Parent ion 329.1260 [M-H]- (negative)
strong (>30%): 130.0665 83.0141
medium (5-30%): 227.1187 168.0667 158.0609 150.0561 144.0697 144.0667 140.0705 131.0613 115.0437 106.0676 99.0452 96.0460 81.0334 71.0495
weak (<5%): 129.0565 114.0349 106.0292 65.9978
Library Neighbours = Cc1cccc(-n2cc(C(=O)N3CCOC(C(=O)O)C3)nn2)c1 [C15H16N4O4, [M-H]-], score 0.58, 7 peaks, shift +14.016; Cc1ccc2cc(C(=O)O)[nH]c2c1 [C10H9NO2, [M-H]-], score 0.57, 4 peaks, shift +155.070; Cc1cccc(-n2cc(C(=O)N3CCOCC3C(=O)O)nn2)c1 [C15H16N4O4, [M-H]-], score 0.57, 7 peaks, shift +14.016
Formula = C16H18N4O4
Fragments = 144.0667 C6H10NO3-, 99.0452 C5H7O2-, 83.0141 C4H3O2-
Groups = carboxylic acid; amide; benzene ring; morpholine
Smiles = Cc1cccc(-n2cc(C(=O)N3CCOCC3CC(=O)O)nn2)c1
Instrument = Bruker timsTOF Pro 2
Collision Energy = 60 eV
Ccs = 179.8
